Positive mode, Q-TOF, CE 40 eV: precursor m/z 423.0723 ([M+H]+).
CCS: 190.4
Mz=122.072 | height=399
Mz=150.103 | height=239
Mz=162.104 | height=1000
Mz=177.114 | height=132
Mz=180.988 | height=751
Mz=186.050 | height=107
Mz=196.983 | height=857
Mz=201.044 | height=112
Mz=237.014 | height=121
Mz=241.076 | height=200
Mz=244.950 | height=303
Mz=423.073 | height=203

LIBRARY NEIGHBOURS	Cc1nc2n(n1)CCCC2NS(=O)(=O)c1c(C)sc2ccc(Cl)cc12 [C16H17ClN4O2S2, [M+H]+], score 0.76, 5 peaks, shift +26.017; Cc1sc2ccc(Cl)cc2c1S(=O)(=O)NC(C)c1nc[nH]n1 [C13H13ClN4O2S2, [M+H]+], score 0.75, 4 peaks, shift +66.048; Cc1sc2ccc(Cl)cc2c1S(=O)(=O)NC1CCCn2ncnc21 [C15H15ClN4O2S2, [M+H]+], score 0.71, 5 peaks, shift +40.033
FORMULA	C18H19ClN4O2S2
FRAGMENTS	244.950 C9H6ClO2S2+; 180.988 C9H6ClS+; 177.114 C9H13N4+; 150.103 C8H12N3+; 122.072 C6H8N3+
RDBE	11
SMILES	Cc1sc2ccc(Cl)cc2c1S(=O)(=O)NCc1nnc(C2CC2)n1C1CC1
